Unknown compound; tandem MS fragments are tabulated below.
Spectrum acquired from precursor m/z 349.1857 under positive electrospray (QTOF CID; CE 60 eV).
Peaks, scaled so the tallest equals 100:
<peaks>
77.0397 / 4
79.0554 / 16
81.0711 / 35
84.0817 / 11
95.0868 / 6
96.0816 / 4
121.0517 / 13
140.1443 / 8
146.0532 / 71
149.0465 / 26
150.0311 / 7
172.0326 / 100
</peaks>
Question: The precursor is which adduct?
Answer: [M+H]+
Question: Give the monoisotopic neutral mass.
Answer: 348.1773
Question: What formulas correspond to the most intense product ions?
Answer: 140.1443 C9H18N+; 96.0816 C6H10N+; 95.0868 C7H11+; 84.0817 C5H10N+; 81.0711 C6H9+
Question: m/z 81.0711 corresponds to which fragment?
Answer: C6H9+
Question: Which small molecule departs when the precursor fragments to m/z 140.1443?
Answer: C6H6F3N3O2
Question: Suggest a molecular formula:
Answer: C15H23F3N4O2
Question: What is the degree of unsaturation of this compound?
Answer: 5
Question: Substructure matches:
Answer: alcohol, urea, pyrrolidine, pyrazole, trifluoromethyl
Question: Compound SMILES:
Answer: CC(C)CC1(CO)CCCN1C(=O)Nc1cn(C)nc1C(F)(F)F
